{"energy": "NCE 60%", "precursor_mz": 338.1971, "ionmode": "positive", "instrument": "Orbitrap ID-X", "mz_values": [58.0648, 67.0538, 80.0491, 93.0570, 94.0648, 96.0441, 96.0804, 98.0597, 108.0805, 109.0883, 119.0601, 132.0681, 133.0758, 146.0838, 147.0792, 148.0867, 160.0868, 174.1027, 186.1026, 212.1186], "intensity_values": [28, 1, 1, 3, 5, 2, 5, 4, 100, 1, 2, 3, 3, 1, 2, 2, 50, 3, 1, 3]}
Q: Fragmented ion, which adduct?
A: [M+H]+
Q: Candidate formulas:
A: C19H31NS2 (+0.1 ppm), C11H27N7O3S (+0.6 ppm), C19H23N5O (-1.3 ppm), C14H23F4N5 (+2.6 ppm), C18H27NO5 (+2.7 ppm); 11 CHNOPSFCl formulas within 5 ppm
Q: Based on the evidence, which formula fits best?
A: C19H23N5O
Q: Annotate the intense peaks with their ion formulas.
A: 160.0868 C9H10N3+; 108.0805 C7H10N+; 58.0648 C3H8N+
Q: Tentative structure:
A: c1ccc2nc(N3CC4CN(Cc5cc(C)on5)CC4C3)n(C)c2c1
